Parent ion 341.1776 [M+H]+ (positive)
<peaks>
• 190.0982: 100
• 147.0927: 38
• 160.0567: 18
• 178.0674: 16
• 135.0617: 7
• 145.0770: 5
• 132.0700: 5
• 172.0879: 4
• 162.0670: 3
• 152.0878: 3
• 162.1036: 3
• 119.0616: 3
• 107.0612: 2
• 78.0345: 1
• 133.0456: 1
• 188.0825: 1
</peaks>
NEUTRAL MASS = 340.1699
FORMULA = C19H21FN4O
RDBE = 11
SMILES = O=C(NC1CCN(c2ccccn2)C1)N1CCc2ccc(F)cc2C1
NAME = 7-fluoro-N-[1-(pyridin-2-yl)pyrrolidin-3-yl]-1,2,3,4-tetrahydroisoquinoline-2-carboxamide
INSTRUMENT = Bruker timsTOF Pro 2
COLLISION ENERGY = 40 eV
CCS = 181.9
